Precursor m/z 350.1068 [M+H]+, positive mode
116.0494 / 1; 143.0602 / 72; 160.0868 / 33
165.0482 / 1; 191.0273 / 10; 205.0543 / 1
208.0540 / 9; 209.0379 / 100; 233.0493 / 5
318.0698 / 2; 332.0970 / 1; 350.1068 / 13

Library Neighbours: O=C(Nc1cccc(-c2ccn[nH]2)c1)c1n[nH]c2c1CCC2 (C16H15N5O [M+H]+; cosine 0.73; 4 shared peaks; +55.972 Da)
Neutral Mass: 349.0997
Formula: C18H15N5OS
Rdbe: 14
Groups: amide, benzene ring, indole, thiophene, pyrazole
Smiles: Cc1ccc(-c2cc(C(=O)NN=Cc3c[nH]c4ccccc34)n[nH]2)s1
Instrument: Orbitrap ID-X
Collision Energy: NCE 30%
